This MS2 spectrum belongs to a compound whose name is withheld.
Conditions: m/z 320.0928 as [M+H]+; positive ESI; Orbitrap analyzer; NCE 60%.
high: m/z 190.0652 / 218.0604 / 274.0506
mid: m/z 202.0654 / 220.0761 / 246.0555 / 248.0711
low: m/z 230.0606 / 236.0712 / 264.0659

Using [M+H]+, the arithmetic 320.0928 - 1.0073 gives 319.0855 Da for M.
Of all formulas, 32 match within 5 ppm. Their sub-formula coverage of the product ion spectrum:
C11H15ClFN5O3 +2.4 ppm, 82%
C10H15FN5O4P +3.0 ppm, 100%
C19H13NO4 +3.3 ppm, 100%
C11H14F5NO4 +3.8 ppm, 100%
C9H11F2N7O4 +4.6 ppm, 99%
Tied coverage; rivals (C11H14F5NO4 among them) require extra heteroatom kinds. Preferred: C19H13NO4, +3.3 ppm, RDBE 14.
MS2 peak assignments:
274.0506 C17H8NO3+, loss of ethanol (C2H6O)
248.0711 C16H10NO2+, loss of C3H4O2
246.0555 C16H8NO2+, loss of C3H6O2 (methyl acetate or propionic acid)
218.0604 C15H8NO+, loss of C4H6O3
190.0652 C14H8N+, loss of C5H6O4
Fragment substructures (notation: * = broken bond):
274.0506 *C(=O)c1c2c3c(cccc3[nH]c1=O)C(=O)c1ccccc1-2
248.0711 *c1c2c3c(cccc3[nH]c1=O)C(=O)c1ccccc1-2
246.0555 *c1c2c3c(cccc3[nH]c1=O)C(=O)c1ccccc1-2
The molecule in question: NQDI-1 (C19H13NO4), SMILES CCOC(=O)c1c2c3c(cccc3[nH]c1=O)C(=O)c1ccccc1-2.
